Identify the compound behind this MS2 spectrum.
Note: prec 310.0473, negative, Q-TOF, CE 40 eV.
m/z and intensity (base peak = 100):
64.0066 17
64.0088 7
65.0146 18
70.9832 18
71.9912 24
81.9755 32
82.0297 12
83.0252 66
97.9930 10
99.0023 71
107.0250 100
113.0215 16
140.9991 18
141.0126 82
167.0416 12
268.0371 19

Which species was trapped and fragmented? [M-H]-
Formula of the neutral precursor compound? C13H11F2N3O2S
2D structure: CC(=O)Nc1nc(C(=O)NCc2cc(F)cc(F)c2)cs1
